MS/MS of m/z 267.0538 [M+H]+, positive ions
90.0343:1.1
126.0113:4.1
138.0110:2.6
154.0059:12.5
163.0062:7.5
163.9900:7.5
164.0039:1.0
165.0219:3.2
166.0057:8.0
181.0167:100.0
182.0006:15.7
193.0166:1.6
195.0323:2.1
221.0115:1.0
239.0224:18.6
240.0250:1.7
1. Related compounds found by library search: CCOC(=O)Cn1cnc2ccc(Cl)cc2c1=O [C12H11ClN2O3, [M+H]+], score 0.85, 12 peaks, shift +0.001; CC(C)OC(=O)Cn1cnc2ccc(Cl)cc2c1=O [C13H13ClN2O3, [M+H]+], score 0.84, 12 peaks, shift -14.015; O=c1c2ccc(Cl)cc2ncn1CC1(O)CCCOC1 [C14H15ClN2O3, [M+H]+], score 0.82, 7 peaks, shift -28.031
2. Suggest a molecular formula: C12H11ClN2O3
3. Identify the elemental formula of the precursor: C12H12ClN2O3+
4. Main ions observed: 239.0224 C10H8ClN2O3+; 181.0167 C8H6ClN2O+; 163.0062 C8H4ClN2+
5. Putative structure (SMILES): CCOC(=O)Cn1cnc2cc(Cl)ccc2c1=O
6. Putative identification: ethyl 2-(7-chloro-4-oxo-3,4-dihydroquinazolin-3-yl)acetate
7. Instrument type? Bruker timsTOF Pro 2
8. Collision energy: 40 eV
9. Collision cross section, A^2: 157.1
